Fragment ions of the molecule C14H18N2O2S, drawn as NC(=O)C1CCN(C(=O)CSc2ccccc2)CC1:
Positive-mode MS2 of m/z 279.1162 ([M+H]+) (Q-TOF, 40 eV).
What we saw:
m/z 112.0760 intensité 100
m/z 123.0265 intensité 53
m/z 84.0806 intensité 47
m/z 94.0653 intensité 9
m/z 129.1025 intensité 9
m/z 82.0647 intensité 6
Ion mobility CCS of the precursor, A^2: 162.0
